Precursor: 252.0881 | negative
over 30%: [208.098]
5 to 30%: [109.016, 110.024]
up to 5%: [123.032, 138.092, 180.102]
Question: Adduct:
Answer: [M-H]-
Question: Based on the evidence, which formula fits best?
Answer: C12H15NO5
Question: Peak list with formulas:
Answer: 208.098 C11H14NO3-, 123.032 C6H5NO2-, 110.024 C5H4NO2-
Question: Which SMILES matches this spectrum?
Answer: O=C(O)c1ccc(C(=O)NCC2CCCOC2)o1
Question: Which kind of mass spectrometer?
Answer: Bruker timsTOF Pro 2
Question: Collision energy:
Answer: stepped 20/40/60 eV
Question: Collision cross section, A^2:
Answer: 168.2
